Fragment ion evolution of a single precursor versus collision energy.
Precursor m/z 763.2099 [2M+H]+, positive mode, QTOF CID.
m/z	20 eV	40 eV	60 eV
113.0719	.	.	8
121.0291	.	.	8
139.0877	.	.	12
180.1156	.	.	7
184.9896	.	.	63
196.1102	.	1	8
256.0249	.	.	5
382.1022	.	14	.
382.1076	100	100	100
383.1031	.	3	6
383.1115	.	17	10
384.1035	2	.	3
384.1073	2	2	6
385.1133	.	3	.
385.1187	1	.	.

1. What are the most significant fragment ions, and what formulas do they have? 184.9896 C7H5O4S+; 139.0877 C7H11N2O+
2. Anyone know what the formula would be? C16H19N3O6S
3. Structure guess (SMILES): CC(C)c1nnc(C2CN(S(=O)(=O)c3ccc4c(c3)OCO4)CCO2)o1
